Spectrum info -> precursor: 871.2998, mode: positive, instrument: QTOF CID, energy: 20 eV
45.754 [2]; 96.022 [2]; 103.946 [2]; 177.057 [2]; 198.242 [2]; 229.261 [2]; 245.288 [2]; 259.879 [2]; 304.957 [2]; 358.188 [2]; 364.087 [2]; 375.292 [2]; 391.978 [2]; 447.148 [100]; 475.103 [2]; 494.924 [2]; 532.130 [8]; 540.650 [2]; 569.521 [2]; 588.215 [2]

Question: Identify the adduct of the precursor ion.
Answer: [2M+Na]+
Question: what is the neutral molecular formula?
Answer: C22H24N4O3S
Question: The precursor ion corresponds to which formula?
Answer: C44H48N8NaO6S2+
Question: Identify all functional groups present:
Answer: amide, sulfone, benzene ring, indole, imidazole
Question: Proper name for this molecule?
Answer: N-[3-(1H-indol-1-yl)propyl]-2-[2-(methanesulfonylmethyl)-1H-1,3-benzodiazol-1-yl]acetamide
Question: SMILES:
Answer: CS(=O)(=O)Cc1nc2ccccc2n1CC(=O)NCCCn1ccc2ccccc21
